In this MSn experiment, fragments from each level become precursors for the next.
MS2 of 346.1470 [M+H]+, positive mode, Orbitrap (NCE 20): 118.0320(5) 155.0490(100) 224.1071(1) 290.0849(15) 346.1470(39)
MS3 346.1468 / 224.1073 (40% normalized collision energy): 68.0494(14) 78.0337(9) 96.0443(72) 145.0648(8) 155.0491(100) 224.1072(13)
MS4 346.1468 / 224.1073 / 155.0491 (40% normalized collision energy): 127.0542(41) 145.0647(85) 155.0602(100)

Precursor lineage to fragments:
C19H24NO3S+, minus C4H10O2S gives C15H14NO+, minus C4H7N gives C11H7O+
Q: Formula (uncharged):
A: C19H23NO3S
Q: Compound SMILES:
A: CC(C)(C)S(=O)(=O)C1CCN(C(=O)c2ccc3ccccc3c2)C1
